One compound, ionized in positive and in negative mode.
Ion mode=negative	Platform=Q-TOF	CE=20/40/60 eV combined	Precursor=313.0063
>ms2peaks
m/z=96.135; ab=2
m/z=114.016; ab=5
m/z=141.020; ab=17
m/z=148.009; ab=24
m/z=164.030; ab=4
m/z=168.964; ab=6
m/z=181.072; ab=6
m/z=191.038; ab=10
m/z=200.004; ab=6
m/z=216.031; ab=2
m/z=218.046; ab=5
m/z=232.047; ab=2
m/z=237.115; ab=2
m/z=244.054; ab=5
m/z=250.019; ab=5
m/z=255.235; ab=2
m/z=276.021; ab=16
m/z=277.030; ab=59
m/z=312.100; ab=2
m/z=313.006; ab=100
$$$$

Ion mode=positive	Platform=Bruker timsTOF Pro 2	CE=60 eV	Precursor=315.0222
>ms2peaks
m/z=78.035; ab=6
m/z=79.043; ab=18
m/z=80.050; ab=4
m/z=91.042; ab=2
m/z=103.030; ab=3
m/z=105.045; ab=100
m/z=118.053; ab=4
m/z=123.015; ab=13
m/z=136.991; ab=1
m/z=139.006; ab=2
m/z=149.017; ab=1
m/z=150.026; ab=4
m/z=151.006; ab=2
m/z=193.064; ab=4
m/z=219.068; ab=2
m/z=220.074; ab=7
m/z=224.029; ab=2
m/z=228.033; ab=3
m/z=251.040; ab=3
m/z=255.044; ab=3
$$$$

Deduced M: 314.0136 from 313.0063 as [M-H]-; 314.0149 from 315.0222 as [M+H]+.
Question: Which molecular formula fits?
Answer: C13H7ClN6S
Question: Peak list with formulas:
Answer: from the [M-H]- precursor, 277.030 C13H5N6S-; 250.019 C12H4N5S-; 200.004 C8H2N5S-; 168.964 C6H2ClN2S-
Question: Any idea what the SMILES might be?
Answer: N#Cc1cnc(Sc2nnc(-c3ccncc3)[nH]2)c(Cl)c1
Question: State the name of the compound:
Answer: 5-chloro-6-{[5-(pyridin-4-yl)-4H-1,2,4-triazol-3-yl]sulfanyl}pyridine-3-carbonitrile
